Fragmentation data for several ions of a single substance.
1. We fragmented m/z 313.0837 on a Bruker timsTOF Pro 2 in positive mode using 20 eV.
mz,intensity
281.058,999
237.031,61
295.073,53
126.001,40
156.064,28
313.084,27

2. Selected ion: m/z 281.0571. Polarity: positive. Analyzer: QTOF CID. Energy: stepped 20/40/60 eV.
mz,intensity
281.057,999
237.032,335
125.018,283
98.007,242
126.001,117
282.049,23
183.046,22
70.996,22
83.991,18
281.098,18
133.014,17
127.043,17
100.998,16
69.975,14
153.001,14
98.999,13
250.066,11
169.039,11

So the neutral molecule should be 312.0764 from 313.0837 as [M+H]+, 312.0760 from 281.0571 as [M+H-CH3OH]+.
Best-fit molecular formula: C11H15F3N2O3S
Q: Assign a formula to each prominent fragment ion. from the [M+H-CH3OH]+ precursor, 237.032 C8H8F3N2OS+, 126.001 C5H4NOS+
Give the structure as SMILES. COCCN(CC(O)C(F)(F)F)C(=O)c1cc(C)sn1
Annotated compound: N-(2-methoxyethyl)-5-methyl-N-(3,3,3-trifluoro-2-hydroxypropyl)-1,2-thiazole-3-carboxamide
